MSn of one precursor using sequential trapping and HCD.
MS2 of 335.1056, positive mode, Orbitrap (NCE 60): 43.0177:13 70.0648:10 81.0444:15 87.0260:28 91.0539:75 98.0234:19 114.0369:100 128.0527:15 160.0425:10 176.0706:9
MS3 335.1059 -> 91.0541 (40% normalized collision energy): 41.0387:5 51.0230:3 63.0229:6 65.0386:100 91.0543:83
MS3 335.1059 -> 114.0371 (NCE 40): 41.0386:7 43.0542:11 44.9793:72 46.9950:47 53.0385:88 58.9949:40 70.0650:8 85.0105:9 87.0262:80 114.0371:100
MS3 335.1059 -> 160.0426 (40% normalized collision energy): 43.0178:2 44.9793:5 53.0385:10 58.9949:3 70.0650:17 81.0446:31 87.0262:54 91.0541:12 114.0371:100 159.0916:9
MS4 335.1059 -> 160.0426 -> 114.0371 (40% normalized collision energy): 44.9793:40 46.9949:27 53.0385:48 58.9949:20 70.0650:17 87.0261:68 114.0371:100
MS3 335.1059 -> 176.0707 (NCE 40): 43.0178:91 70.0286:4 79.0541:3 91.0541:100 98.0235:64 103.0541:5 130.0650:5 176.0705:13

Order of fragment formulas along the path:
C16H19N2O4S+ -(C9H12N2O4S)-> C7H7+
C16H19N2O4S+ -(C11H11NO4)-> C5H8NS+
C16H19N2O4S+ -(C10H9NO2)-> C6H10NO2S+ -(CH2O2)-> C5H8NS+
C16H19N2O4S+ -(C6H9NO2S)-> C10H10NO2+
Adduct	[M+H]+
Formula	C16H18N2O4S
Np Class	Amino acids and Peptides > β-lactams
Smiles	CC1(C)SC2C(NC(=O)Cc3ccccc3)C(=O)N2C1C(=O)O
Name	penicillin g
